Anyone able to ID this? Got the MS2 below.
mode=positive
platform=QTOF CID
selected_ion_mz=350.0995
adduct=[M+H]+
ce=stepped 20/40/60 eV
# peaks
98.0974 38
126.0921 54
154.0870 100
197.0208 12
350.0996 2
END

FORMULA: C16H19N3O2S2
NAME: N-[4-(5-methylthiophen-2-yl)-1,3-thiazol-2-yl]-2-(2-oxoazepan-1-yl)acetamide
SMILES: Cc1ccc(-c2csc(NC(=O)CN3CCCCCC3=O)n2)s1
